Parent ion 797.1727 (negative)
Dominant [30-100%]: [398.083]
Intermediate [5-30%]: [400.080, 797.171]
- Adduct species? [2M-H]-
- Monoisotopic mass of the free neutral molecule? 399.0907
- Formula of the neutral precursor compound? C18H22ClNO5S
- Ion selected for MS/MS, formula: C36H43Cl2N2O10S2-
- Which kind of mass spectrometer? Bruker timsTOF Pro 2
- Collision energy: 20 eV
- CCS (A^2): 266.6
